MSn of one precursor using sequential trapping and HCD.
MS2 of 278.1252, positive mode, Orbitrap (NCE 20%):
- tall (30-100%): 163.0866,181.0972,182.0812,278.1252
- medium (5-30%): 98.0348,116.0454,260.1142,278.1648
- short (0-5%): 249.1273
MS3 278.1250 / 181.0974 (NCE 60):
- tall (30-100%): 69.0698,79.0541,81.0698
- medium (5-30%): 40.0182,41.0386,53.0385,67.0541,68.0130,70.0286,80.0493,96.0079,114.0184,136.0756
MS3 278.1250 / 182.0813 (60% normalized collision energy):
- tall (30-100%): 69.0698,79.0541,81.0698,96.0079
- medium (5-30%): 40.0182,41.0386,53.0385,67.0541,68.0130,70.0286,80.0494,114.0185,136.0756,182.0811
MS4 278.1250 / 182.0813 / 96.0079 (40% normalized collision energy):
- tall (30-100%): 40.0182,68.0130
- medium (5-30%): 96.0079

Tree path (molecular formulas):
C12H16N5O3+, minus C3H3N3O gives C9H13N2O2+
- Fragmented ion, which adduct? [M+H]+
- Based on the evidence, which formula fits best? C12H15N5O3
- SMILES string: [nH]1[nH]c(CNC(=O)c2coc(C3CCCC3)n2)nc1=O
- So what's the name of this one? 2-cyclopentyl-N-[(5-oxo-4,5-dihydro-1H-1,2,4-triazol-3-yl)methyl]-1,3-oxazole-4-carboxamide
